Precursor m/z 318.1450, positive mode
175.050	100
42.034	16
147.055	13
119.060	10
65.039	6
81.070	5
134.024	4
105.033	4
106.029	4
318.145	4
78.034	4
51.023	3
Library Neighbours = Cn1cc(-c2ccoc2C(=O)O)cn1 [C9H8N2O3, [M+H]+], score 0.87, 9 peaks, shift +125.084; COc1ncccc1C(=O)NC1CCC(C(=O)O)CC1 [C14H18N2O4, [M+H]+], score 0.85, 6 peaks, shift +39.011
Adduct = [M+H]+
Formula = C16H19N3O4
Precursor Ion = C16H20N3O4+
Fragments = 175.050 C9H7N2O2+; 147.055 C8H7N2O+; 119.060 C7H7N2+; 105.033 C7H5O+; 81.070 C6H9+; 78.034 C5H4N+; 65.039 C5H5+; 42.034 C2H4N+
Groups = carboxylic acid; amide; furan; pyrazole
Smiles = Cn1cc(C(=O)NC2CCC(C(=O)O)CC2)c(-c2ccco2)n1
Instrument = Orbitrap ID-X, MSn scans merged into one pseudo-MS2
Collision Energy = NCE 20/30/40/60 merged
